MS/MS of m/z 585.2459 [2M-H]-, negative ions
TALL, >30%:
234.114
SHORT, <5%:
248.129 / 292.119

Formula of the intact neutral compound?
C15H19NO5
Q: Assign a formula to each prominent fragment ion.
292.119 C15H18NO5-; 248.129 C14H18NO3-; 234.114 C13H16NO3-
Identify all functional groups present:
carboxylic acid, amide, benzene ring
Structure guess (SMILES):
N(CC1CCCOC1)C(=O)c1cccc(OCC(=O)O)c1
Which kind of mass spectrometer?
Bruker timsTOF Pro 2
CE:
60 eV
Collision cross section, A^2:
231.4
